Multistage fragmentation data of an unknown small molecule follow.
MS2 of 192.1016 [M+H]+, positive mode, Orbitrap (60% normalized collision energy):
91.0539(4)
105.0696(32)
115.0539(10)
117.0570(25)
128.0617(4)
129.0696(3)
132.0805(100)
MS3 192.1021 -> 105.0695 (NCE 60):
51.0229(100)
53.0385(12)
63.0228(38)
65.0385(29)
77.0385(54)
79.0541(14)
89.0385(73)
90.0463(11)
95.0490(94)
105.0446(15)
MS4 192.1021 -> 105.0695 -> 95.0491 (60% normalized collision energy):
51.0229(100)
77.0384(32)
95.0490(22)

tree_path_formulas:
C11H14NO2+ -(C3H5NO2)-> C8H9+
Predicted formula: C11H13NO2
Translate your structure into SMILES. O=C(O)CC1NCCc2ccccc21
